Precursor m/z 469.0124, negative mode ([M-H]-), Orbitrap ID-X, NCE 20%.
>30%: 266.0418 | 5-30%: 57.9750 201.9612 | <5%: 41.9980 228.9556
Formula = C16H19BrN6O2S2
Fragments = 266.0418 C11H12N3OS2-; 201.9612 C5H5BrN3O-; 57.9750 CNS-
Diagnostic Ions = 41.9980 = cyanate
Rdbe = 10
Groups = amide, tertiary amine, thiophene, pyrazole, aryl bromide
Smiles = CCN1CCc2c(sc(NC(=S)NC(=O)c3c(Br)cnn3C)c2C(N)=O)C1
